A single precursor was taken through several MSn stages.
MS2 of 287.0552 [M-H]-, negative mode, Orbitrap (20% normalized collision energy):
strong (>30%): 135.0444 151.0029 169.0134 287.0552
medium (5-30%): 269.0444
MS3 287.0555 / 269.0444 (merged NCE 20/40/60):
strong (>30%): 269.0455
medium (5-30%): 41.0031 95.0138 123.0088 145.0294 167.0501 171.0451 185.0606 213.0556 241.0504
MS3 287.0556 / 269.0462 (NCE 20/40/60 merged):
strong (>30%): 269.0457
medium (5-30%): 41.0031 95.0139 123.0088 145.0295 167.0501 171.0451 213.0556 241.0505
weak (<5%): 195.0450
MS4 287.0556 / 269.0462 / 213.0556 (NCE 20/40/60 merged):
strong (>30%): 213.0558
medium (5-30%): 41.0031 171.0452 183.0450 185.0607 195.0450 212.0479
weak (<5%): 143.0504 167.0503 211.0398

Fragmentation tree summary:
C15H11O6-, minus H2O gives C15H9O5-, minus C2O2 gives C13H9O3-
{"formula": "C15H12O6", "np_class": "Shikimates and Phenylpropanoids; Flavonoids", "smiles": "O=C1CC(c2ccc(O)c(O)c2)Oc2c1ccc(O)c2O", "name": "Isookanin"}
